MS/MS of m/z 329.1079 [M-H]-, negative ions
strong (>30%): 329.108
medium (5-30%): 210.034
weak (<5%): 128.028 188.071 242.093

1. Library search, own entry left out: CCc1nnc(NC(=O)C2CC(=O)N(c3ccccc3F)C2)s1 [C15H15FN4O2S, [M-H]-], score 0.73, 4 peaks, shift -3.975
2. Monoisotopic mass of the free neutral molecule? 330.1150
3. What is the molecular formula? C16H18N4O2S
4. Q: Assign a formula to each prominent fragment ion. 210.034 C8H8N3O2S-; 188.071 C11H10NO2-
5. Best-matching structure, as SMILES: c1(N2CC(C(=O)Nc3nnc(CC)s3)CC2=O)cccc(C)c1
6. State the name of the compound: N-(5-ethyl-1,3,4-thiadiazol-2-yl)-1-(3-methylphenyl)-5-oxopyrrolidine-3-carboxamide
7. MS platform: Orbitrap ID-X
8. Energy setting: 20% (normalized)
